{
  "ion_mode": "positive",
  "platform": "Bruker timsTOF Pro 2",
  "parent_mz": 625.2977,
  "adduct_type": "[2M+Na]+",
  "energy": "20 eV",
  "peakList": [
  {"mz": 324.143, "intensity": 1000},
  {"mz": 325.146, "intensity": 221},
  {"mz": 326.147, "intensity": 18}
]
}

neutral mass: 301.1539
formula: C15H19N5O2
precursor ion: C30H38N10NaO4+
fragments: 324.143 C15H19N5NaO2+
rdbe: 9
